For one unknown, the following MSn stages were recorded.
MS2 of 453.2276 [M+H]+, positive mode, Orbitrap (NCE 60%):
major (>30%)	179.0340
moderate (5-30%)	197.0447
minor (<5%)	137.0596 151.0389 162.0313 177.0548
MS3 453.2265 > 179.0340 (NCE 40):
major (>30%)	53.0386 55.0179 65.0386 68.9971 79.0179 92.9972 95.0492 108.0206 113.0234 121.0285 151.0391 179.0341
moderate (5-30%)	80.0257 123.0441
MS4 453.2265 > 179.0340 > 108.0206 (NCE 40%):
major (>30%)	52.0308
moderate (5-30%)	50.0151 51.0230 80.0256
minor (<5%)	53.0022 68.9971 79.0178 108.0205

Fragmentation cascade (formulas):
C27H33O6+ -(C18H26O2)-> C9H7O4+ -(C3H3O2)-> C6H4O2+
{"formula": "C27H32O6", "class": "Flavonoids / Flavans", "smiles": "C=C(C)C(CC=C(C)C)Cc1c(O)cc(OC)c2c1OC(c1ccc(O)cc1OC)CC2=O", "name": "(2S)-2'-methoxykurarinone"}
